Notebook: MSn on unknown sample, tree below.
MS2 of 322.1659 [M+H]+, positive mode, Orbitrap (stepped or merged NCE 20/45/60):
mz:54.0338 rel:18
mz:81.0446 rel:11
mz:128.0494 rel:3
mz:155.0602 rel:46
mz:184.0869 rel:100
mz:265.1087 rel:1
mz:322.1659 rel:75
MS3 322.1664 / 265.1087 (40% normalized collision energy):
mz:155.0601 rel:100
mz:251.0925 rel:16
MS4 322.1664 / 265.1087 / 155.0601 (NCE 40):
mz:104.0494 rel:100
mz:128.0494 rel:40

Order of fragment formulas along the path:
C18H20N5O+, minus C3H7N gives C15H13N4O+, minus C5H6N2O gives C10H7N2+
FORMULA	C18H19N5O
SMILES	O(C)C1(c2ccnn2C)CN(c2ccnc(-c3ccccc3)n2)C1
